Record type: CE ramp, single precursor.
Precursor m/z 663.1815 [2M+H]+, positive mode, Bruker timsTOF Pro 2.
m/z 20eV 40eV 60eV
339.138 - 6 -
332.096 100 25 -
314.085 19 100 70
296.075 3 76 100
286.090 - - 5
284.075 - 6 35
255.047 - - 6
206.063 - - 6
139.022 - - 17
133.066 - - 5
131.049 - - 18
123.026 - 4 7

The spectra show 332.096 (C17H18NO4S+) as the strongest signal at low energy, with 296.075 (C17H14NO2S+) taking its place at high energy.
1. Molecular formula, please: C17H17NO4S
2. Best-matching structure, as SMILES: O=C(O)c1cccc(CCNC(=O)c2cc3c(s2)CCOC3)c1
